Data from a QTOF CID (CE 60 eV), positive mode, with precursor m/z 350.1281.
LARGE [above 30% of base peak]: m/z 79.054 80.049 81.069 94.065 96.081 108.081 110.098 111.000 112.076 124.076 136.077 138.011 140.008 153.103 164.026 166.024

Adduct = [M+H]+
Neutral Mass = 349.1193
Candidate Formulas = C11H24FNO8S (+0.5 ppm), C17H20ClN3O3 (+4.3 ppm), C11H19N5O8 (-7.3 ppm), C8H19F3N7O3P (-8.8 ppm); 76 CHNOPSFCl formulas within 10 ppm
Formula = C17H20ClN3O3
Fragments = 164.026 C9H7ClN+, 153.103 C8H13N2O+, 112.076 C6H10NO+, 111.000 C6H4Cl+, 108.081 C7H10N+, 96.081 C6H10N+, 81.069 C6H9+, 79.054 C6H7+
Smiles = NC(=O)CC1(O)CCCN(Cc2cc(-c3ccc(Cl)cc3)no2)C1
